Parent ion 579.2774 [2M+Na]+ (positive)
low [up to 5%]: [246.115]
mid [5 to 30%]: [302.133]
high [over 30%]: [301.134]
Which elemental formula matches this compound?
C15H19FN2O2
Precursor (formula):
C30H38F2N4NaO4+
Instrument:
Bruker timsTOF Pro 2
Which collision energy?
20 eV
CCS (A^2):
242.1
